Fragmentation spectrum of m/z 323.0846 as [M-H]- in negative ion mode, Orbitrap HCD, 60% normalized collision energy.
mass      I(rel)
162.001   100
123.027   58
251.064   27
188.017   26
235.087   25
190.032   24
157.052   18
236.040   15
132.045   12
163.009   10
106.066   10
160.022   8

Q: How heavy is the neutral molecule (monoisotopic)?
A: 324.0932
Q: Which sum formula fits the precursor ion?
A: C18H15N2O2S-
Q: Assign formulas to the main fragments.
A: 251.064 C15H11N2S-, 235.087 C15H11N2O-, 188.017 C10H6NOS-, 162.001 C8H4NOS-, 123.027 C7H7S-
Q: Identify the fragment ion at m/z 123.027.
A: C7H7S-
Q: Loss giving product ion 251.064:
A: C3H4O2
Q: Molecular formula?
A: C18H16N2O2S
Q: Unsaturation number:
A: 12
Q: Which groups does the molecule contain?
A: lactam, thioether, benzene ring
Q: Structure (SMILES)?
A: Cc1ccc(N2C(=O)CCSC23C(=O)Nc2ccccc23)cc1
